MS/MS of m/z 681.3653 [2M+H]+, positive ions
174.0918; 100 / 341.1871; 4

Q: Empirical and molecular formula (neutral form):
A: C20H24N2O3
Q: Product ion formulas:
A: 341.1871 C20H25N2O3+, 174.0918 C11H12NO+
Q: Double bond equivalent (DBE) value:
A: 10
Q: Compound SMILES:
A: COc1cc(CNCc2ccc(N3CCCC3=O)cc2)cc(OC)c1
Q: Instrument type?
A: Bruker timsTOF Pro 2
Q: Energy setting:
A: 40 eV
Q: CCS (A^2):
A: 251.7
